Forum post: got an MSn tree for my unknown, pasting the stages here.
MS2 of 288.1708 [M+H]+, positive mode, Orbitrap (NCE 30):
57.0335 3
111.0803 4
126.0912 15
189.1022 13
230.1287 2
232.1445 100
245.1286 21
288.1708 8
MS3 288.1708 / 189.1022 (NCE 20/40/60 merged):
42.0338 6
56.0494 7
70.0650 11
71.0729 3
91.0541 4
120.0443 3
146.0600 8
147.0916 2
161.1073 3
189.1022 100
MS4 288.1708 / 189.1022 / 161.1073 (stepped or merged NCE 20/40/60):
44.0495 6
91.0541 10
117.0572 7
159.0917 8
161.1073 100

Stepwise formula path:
C16H22N3O2+, minus C5H9NO gives C11H13N2O+, minus CO gives C10H13N2+
formula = C16H21N3O2
smiles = c1ccc(C#N)c(OCCN2CCN(C(=O)CC)CC2)c1
